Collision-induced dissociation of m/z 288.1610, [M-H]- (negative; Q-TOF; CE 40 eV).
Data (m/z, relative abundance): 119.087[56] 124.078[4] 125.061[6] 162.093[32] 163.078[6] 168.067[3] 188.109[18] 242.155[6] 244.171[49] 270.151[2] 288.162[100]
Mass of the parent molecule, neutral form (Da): 289.1678. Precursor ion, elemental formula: C17H22NO3-. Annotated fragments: 244.171 C16H22NO-; 162.093 C10H12NO-; 119.087 C9H11-. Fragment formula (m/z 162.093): C10H12NO-. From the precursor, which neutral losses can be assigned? CO2 (carbon dioxide) to 244.171. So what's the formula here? C17H23NO3. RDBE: 7. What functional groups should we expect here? carboxylic acid, amide, benzene ring. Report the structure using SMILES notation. CC(C)c1cccc(C(=O)NC2CCC(C(=O)O)CC2)c1.
